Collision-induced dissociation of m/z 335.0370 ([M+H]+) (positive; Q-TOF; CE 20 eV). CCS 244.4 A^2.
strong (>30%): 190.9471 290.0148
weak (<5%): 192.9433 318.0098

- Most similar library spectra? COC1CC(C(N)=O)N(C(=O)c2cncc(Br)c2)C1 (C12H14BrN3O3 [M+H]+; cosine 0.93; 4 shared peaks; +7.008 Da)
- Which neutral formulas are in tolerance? C10H12FN4O4PS (-1.1 ppm), C13H13Cl2FN2O3 (+3.0 ppm), C20H6N4S (-4.8 ppm), C9H8F6N4OS (-7.7 ppm), C12H10ClF3N4S (+9.1 ppm); 117 CHNOPSFCl formulas within 10 ppm
- State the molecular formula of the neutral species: C13H13Cl2FN2O3
- Which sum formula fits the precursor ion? C13H14Cl2FN2O3+
- Exam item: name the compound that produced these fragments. (2S,4S)-1-(2,4-dichloro-5-fluorobenzoyl)-4-methoxypyrrolidine-2-carboxamide
- Structure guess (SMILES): COC1CC(C(N)=O)N(C(=O)c2cc(F)c(Cl)cc2Cl)C1
